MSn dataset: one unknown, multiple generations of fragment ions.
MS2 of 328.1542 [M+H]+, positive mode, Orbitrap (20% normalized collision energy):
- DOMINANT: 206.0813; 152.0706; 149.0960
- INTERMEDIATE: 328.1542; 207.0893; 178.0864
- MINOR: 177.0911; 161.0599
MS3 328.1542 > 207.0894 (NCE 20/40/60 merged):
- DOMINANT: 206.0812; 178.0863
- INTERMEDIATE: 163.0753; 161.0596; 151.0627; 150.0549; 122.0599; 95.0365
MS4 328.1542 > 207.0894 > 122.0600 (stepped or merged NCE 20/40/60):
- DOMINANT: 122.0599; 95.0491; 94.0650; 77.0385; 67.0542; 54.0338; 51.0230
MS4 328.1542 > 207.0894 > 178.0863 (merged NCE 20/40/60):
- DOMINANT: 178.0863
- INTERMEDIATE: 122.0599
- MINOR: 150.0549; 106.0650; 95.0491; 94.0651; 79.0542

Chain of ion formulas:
C19H22NO4+ -(C8H9O)-> C11H13NO3+ -(C4H5O2)-> C7H8NO+
C19H22NO4+ -(C8H9O)-> C11H13NO3+ -(CHO)-> C10H12NO2+
1. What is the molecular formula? C19H21NO4
2. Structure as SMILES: Cc1cc(C)cc(OC(C)C(=O)Nc2ccc3c(c2)OCCO3)c1
